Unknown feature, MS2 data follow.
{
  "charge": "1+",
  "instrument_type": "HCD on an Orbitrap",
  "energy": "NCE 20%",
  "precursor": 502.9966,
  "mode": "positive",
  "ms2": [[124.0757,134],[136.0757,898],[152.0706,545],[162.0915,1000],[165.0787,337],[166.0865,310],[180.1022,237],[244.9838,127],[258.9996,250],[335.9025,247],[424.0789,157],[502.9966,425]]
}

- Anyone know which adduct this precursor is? [M+H]+
- What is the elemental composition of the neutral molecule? C22H20Br2N2O2
- Best-matching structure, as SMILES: COc1cccc(NCC(O)Cn2c3ccc(Br)cc3c3cc(Br)ccc32)c1
- What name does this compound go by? P7C3-OMe
